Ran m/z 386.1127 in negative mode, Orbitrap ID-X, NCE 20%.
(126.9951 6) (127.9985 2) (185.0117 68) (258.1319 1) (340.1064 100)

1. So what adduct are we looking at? [M+HCOO]-
2. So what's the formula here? C15H20ClN3O4
3. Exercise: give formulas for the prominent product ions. 340.1064 C15H19ClN3O4-, 185.0117 C7H6ClN2O2-
4. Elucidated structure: COC(=O)c1ncc(NC(=O)NCC2CCCC(C)O2)cc1Cl
